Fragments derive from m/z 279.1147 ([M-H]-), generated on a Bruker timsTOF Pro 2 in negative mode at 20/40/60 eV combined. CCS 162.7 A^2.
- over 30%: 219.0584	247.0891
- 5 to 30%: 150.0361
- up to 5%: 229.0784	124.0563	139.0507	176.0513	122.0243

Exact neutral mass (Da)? 280.1223. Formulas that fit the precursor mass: C12H19F3N2S (-0.5 ppm), C14H17FN2O3 (-1.2 ppm), C15H21O3P (-3.1 ppm), C7H17FN8OS (-3.7 ppm), C9H21ClN6S (-6.1 ppm); 22 CHNOPSFCl formulas within 10 ppm. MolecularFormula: C14H17FN2O3. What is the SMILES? COC(=O)N1CCCC1C(=O)Nc1ccc(F)cc1C. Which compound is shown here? methyl 2-[(4-fluoro-2-methylphenyl)carbamoyl]pyrrolidine-1-carboxylate.
